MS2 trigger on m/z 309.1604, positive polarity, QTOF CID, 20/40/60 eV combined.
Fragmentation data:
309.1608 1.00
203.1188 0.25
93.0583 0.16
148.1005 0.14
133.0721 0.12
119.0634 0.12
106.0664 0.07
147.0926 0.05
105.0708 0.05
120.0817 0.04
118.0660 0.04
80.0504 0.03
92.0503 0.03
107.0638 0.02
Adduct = [M+H]+
Fragments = 203.1188 C12H15N2O+; 148.1005 C9H12N2+; 147.0926 C9H11N2+; 106.0664 C7H8N+; 93.0583 C6H7N+
Formula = C19H20N2O2
Smiles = O=C(C1CCc2ccccc2O1)N(Cc1ccncc1)C1CC1
